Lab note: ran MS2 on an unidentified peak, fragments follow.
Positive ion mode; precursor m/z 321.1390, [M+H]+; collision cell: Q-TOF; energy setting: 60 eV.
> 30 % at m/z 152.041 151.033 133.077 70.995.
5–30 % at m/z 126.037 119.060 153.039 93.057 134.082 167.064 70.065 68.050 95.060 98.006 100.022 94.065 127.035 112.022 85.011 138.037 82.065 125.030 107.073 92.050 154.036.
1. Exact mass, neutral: 320.1307
2. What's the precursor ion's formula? C15H21N4O2S+
3. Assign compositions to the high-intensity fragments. 167.064 C8H11N2S+; 152.041 C7H8N2S+; 151.033 C7H7N2S+; 133.077 C8H9N2+; 119.060 C7H7N2+; 93.057 C6H7N+; 70.065 C4H8N+; 68.050 C4H6N+
4. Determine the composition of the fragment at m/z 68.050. C4H6N+
5. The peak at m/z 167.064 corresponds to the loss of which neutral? C7H10N2O2
6. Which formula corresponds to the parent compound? C15H20N4O2S
7. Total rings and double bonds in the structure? 8
8. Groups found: imide; urea; thiazole
9. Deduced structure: CN(c1nc(CN2C(=O)NC(C)(C3CC3)C2=O)cs1)C1CC1
